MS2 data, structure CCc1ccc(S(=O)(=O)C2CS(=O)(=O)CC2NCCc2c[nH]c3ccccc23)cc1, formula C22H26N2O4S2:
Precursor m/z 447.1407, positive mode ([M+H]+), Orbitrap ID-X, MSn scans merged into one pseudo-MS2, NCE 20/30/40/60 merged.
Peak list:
mz,intensity,formula
63.023,3,
65.038,3,
77.039,3,C6H5+
89.038,5,C7H5+
90.046,3,C7H6+
91.054,14,C7H7+
115.054,20,C9H7+
116.062,2,
117.057,11,C8H7N+
117.070,16,
126.046,3,C10H6+
132.081,13,C9H10N+
143.073,15,C10H9N+
144.081,100,C10H10N+
145.065,4,
155.060,4,
